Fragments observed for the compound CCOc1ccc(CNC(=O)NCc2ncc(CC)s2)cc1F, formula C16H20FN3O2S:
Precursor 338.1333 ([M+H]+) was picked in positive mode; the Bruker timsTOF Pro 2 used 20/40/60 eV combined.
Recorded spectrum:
over 30%: m/z 125.040; 126.038; 143.064
5 to 30%: m/z 77.039; 99.027; 105.034; 121.029; 153.072; 169.044
up to 5%: m/z 65.039; 189.092
